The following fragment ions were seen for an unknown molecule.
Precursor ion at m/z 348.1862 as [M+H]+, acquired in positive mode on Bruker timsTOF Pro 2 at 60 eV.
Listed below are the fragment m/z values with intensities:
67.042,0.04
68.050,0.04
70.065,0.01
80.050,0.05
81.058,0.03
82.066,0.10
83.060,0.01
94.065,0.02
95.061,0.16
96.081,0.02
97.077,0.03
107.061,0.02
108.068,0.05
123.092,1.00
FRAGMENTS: 123.092 C7H11N2+; 108.068 C6H8N2+; 97.077 C5H9N2+; 95.061 C5H7N2+; 82.066 C5H8N+; 80.050 C5H6N+; 68.050 C4H6N+; 67.042 C4H5N+
FORMULA: C17H25N5OS
RDBE: 8
SMILES: CCc1nn(C)cc1CN1CCC(NC(C)=O)(c2nc(C)cs2)C1
